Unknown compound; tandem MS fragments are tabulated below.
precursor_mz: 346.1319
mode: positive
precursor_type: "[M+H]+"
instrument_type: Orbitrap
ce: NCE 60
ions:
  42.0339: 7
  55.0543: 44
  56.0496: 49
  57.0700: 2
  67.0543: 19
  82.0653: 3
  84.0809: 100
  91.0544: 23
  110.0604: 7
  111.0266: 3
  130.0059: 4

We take [M+H]+, so the intact neutral weighs 346.1319 - 1.0073 = 345.1246 Da.
30 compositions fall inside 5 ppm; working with C18H20ClN3O2 (+0.6 ppm; RDBE 10).
Key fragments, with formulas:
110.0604 C6H8NO+, loss of C12H13ClN2O
91.0544 C7H7+, loss of C11H14ClN3O2; benzyl/tropylium
84.0809 C5H10N+, loss of C13H11ClN2O2; tetrahydropyridinium (piperidine type)
67.0543 C5H7+, loss of C13H14ClN3O2
56.0496 C3H6N+, loss of C15H15ClN2O2
55.0543 C4H7+, loss of C14H14ClN3O2
42.0339 C2H4N+, loss of C16H17ClN2O2
Bond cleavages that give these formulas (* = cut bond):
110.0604 *C(=O)N1CCC(*)CC1
91.0544 *Cc1ccccc1
84.0809 *C1CCN(*)CC1
Note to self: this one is O=C(NCc1ccccc1)N1CCC(Oc2ncccc2Cl)CC1, C18H20ClN3O2.
